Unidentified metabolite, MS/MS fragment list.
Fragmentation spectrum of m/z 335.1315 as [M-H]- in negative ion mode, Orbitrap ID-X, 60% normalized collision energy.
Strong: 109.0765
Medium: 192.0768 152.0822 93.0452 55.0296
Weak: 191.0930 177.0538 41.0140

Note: [M-H]- assumed; M = 335.1315 + 1.0073 = 336.1388 Da.
Taking C16H18F2N4O2 from the 29 candidates at 5 ppm (-3.0 ppm error, RDBE 9).
Sub-formulas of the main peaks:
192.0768 C9H10N3O2-, loss of C7H7F2N
191.0930 C9H11N4O-, loss of C7H6F2O
152.0822 C7H10N3O-, loss of C9H7F2NO
109.0765 C6H9N2-, loss of C10H8F2N2O2
Cleavage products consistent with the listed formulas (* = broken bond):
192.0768 *C(=O)Cn1c(N)nc(CC)c(C)c1=O
152.0822 *n1c(N)nc(CC)c(C)c1=O
These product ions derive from CCc1nc(N)n(CC(=O)NCc2ccc(F)cc2F)c(=O)c1C, molecular formula C16H18F2N4O2.
